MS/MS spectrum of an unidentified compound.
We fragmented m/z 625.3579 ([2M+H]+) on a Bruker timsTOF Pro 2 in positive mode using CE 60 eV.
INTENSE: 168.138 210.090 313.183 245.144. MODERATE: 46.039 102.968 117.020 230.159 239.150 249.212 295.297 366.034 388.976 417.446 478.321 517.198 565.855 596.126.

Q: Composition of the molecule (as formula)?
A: C15H22F2N4O
Q: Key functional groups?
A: urea; pyrazole
Q: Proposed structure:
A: CC(C)(C)C1=CCN(C(=O)Nc2cnn(CC(F)F)c2)CC1
